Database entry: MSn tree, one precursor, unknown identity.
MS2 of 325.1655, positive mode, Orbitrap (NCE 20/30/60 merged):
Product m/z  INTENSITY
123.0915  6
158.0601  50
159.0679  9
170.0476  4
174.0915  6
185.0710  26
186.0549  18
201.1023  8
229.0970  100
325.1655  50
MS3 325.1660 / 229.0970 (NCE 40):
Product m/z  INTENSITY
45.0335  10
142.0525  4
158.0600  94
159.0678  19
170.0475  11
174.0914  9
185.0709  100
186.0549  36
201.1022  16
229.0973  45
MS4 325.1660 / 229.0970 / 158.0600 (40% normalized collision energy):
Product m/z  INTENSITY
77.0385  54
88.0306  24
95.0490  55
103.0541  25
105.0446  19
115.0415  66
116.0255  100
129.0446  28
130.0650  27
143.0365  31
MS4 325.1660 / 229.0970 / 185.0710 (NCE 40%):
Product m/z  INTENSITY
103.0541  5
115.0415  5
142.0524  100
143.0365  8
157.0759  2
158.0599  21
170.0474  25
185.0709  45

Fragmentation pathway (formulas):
C18H21N4O2+, minus C5H8N2 gives C13H13N2O2+, minus C3H5NO gives C10H8NO+
C18H21N4O2+, minus C5H8N2 gives C13H13N2O2+, minus C2H4O gives C11H9N2O+
ADDUCT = [M+H]+
FORMULA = C18H20N4O2
SMILES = COc1ccc2nccc(C(=O)NCCn3nc(C)cc3C)c2c1
